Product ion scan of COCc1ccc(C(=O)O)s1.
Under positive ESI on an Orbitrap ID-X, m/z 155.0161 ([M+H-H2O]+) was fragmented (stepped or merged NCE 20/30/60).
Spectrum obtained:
44.979:16 51.023:6 65.038:21 67.054:17 78.046:6 85.010:4[C4H5S+] 95.049:10 109.010:7[C6H5S+] 111.026:11[C6H7S+] 127.021:31[C6H7OS+] 137.005:7[C7H5OS+] 155.016:100[C7H7O2S+]
